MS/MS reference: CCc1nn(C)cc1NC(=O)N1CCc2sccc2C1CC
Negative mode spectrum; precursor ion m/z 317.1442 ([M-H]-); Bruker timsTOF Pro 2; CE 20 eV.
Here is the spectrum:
317.1441	100%
192.0488	48%
124.0875	35%
150.0671	16%
166.0682	12%
149.0416	4%
CCS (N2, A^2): 181.7
